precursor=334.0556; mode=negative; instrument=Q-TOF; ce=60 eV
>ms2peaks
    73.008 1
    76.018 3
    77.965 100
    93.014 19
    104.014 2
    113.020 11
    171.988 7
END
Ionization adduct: [M-H]-. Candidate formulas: C13H15F2NO5S (-3.1 ppm), C9H11F6N5S (-3.2 ppm), C10H19ClFNO6S (+6.9 ppm); 83 CHNOPSFCl formulas within 10 ppm. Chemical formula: C13H15F2NO5S. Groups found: carboxylic acid; sulfonamide; benzene ring; aryl fluoride. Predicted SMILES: O=C(O)C1(CNS(=O)(=O)c2c(F)cccc2F)CCOCC1.
